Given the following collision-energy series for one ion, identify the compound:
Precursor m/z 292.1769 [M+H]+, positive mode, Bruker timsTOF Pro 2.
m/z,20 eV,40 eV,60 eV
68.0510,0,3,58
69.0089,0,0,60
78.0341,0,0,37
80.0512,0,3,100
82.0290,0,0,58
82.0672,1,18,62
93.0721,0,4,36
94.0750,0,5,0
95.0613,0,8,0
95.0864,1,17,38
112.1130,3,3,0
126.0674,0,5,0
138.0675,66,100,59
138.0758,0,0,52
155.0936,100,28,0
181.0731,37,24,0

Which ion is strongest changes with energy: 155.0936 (C6H11N4O+) at the low end, 80.0512 (C5H6N+) at the high end.
1. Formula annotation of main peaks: 181.0731 C7H9N4O2+; 155.0936 C6H11N4O+; 138.0758 C5H8N5+; 138.0675 C6H8N3O+; 95.0864 C7H11+; 82.0290 C4H4NO+; 80.0512 C5H6N+; 78.0341 C5H4N+
2. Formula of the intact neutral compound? C14H21N5O2
3. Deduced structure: n1[nH]c(=O)n(C2CC2)c1CNC(=O)NC1CC=CCC1C
